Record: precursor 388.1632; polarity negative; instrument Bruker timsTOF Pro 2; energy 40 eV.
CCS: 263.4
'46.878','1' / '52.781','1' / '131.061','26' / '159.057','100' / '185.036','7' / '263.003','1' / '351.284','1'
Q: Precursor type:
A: [M+HCOO]-
Q: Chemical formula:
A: C17H21N5O3
Q: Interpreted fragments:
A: 185.036 C10H5N2O2-; 159.057 C9H7N2O-; 131.061 C8H7N2-
Q: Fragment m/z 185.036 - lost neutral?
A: C8H17N3O3
Q: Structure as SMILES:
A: CCNC(=O)N1CCN(C(=O)Cn2c(=O)cnc3ccccc32)CC1
